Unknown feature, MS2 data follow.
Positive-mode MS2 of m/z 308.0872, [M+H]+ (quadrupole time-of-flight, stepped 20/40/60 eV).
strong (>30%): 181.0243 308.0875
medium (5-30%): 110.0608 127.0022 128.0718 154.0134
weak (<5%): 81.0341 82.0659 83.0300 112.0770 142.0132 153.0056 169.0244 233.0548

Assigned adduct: [M+H]+. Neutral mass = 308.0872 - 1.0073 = 307.0799 Da.
Taking C14H14FN3O2S from the 54 candidates at 10 ppm (+2.8 ppm error, RDBE 9).
Main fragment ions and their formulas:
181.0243 C8H6FN2S+, loss of C6H9NO2
154.0134 C7H5FNS+, loss of C7H10N2O2
128.0718 C6H10NO2+, loss of C8H5FN2S
Which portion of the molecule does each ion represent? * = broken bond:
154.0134 *c1nc2cccc(F)c2s1
Verdict: O=C1NCC(O)CC12CN(c1nc3cccc(F)c3s1)C2 (formula C14H14FN3O2S).
